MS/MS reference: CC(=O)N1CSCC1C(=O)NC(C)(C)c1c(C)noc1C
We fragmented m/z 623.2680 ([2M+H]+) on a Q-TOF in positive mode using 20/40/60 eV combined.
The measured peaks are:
peaks = {96.080: (9, "C6H10N+"), 130.033: (8, "C5H8NOS+"), 138.092: (100, "C8H12NO+"), 158.028: (16, "C6H8NO2S+"), 175.054: 23}
CCS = 240.7
